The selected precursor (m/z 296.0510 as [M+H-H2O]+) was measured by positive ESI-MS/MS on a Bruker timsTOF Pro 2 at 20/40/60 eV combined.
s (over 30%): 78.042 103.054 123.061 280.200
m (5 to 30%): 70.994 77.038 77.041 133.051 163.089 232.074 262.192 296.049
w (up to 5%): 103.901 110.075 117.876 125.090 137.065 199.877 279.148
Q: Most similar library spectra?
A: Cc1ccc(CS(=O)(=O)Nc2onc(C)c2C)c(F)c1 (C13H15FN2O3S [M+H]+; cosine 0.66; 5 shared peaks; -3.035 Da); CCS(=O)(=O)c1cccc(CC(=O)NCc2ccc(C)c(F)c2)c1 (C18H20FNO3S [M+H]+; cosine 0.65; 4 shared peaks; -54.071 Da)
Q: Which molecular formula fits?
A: C12H12FN3O4S
Q: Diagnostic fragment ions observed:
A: 77.038 = phenyl
Q: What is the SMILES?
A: O=C(O)c1cn[nH]c1S(=O)(=O)NCCc1ccccc1F
